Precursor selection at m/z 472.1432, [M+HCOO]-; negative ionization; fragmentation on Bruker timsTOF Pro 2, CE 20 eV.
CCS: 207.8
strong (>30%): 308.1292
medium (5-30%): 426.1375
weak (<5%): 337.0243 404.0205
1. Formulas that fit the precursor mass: C23H25NO5S (-0.8 ppm), C16H31ClN3O4PS (-2.7 ppm), C16H23ClFN9S (-4.6 ppm), C19H24ClF2N5S (+9.6 ppm); 181 CHNOPSFCl formulas within 10 ppm
2. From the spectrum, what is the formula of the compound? C23H25NO5S
3. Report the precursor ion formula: C24H26NO7S-
4. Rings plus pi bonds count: 12
5. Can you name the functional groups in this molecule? amide, sulfone, methoxy, benzene ring, furan
6. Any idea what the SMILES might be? COc1ccc(CN(C(=O)Cc2coc3ccc(C)cc23)C2CCS(=O)(=O)C2)cc1
